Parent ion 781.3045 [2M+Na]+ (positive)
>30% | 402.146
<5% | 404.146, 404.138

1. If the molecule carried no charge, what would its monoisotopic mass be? 379.1566
2. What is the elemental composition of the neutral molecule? C18H25N3O4S
3. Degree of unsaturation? 8
4. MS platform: Bruker timsTOF Pro 2
5. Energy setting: 20 eV
6. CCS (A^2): 272.4
